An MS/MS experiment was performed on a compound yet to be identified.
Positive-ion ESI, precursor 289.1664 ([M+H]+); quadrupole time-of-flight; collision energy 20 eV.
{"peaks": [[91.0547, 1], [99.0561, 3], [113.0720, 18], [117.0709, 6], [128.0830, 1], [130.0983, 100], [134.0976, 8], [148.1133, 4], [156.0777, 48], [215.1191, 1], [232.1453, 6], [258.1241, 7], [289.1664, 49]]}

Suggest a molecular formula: C15H20N4O2
Q: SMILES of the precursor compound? CNC(=O)NC1CN(C(=O)NC2CC2c2ccccc2)C1
